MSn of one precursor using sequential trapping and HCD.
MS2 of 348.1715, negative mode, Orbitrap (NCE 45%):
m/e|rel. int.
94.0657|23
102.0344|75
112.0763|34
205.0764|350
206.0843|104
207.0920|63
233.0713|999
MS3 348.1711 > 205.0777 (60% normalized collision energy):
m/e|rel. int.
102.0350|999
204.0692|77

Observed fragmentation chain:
C21H22N3O2- -(C7H13NO2)-> C14H9N2-
adduct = [M-H]-
formula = C21H23N3O2
smiles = CC1CCC(O)CN1C(=O)Nc1c(-c2ccccc2)[nH]c2ccccc12
